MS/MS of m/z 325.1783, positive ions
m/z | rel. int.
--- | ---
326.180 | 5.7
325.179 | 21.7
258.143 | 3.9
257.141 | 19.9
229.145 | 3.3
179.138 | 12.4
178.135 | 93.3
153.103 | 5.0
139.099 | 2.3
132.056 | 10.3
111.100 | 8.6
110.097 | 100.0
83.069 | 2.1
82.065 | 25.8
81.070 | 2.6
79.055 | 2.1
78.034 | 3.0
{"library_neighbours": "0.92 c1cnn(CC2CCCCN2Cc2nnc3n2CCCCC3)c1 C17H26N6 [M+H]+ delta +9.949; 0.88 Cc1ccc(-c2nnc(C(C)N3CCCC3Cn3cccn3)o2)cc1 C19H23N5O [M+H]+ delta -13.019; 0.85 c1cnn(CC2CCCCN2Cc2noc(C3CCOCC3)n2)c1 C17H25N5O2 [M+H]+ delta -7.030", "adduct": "[M+H]+", "formula": "C17H20N6O", "fragments": "257.141 C14H17N4O+, 178.135 C10H16N3+, 132.056 C7H6N3+, 110.097 C7H12N+, 82.065 C5H8N+", "groups": "tertiary amine; pyridine; piperidine; pyrazole", "smiles": "c1cncc(-c2noc(CN3CCCCC3Cn3cccn3)n2)c1", "instrument": "Bruker timsTOF Pro 2", "collision_energy": "20/40/60 eV combined", "ccs": "179.1"}
